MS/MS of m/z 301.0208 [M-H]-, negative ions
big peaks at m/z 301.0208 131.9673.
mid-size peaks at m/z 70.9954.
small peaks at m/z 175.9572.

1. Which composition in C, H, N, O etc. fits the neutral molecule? C15H11ClN2OS
2. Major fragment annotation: 131.9673 C4H3ClNS-
3. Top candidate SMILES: Cc1nc(Cl)sc1C(=O)Nc1cccc2ccccc12
4. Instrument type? Orbitrap ID-X
5. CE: stepped or merged NCE 20/30/60
